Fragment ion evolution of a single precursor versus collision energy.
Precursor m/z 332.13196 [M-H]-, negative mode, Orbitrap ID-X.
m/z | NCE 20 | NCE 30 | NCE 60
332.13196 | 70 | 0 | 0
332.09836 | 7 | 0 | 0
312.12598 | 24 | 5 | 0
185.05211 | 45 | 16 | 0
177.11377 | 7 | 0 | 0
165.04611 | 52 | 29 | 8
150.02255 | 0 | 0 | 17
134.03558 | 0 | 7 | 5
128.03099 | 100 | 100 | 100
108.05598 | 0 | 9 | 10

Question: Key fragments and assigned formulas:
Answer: 312.12598 C16H15FN5O-; 128.03099 C6H4F2N-; 108.05598 C5H6N3-
Question: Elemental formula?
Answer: C16H17F2N5O
Question: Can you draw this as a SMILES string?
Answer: Cc1ccc(N2CC(N(C)C(=O)Nc3c(F)cccc3F)C2)nn1
